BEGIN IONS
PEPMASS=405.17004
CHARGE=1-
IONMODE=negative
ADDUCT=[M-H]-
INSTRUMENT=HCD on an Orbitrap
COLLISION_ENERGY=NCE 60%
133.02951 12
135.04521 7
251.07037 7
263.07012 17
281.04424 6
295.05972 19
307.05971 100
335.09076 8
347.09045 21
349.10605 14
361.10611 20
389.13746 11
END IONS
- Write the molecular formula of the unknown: C25H26O5
- Proposed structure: CC(C)=CCc1c(O)c(CC=C(C)C)c2occ(-c3ccc(O)cc3)c(=O)c2c1O
- Name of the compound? 6,8-diprenylgenistein
